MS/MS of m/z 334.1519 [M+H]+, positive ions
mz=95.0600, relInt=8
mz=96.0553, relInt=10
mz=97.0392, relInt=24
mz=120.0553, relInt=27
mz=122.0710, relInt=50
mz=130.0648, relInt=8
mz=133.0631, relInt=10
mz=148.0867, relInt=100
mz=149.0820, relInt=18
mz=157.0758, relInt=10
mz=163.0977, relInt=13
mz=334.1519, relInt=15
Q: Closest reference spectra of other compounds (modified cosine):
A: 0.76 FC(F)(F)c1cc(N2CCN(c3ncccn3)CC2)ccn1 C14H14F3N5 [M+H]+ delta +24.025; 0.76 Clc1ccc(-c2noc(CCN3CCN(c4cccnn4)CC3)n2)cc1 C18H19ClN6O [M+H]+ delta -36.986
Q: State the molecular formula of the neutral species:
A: C16H15N9
Q: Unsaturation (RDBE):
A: 14
Q: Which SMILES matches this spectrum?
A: c1cnc(N2CCN(c3nn4nnnc4c4ccccc34)CC2)nc1
Q: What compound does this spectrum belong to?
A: 2-(4-{[1,2,3,4]TETRAZOLO[5,1-A]PHTHALAZIN-6-YL}PIPERAZIN-1-YL)PYRIMIDINE
Q: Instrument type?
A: Orbitrap ID-X
Q: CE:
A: merged NCE 20/30/60
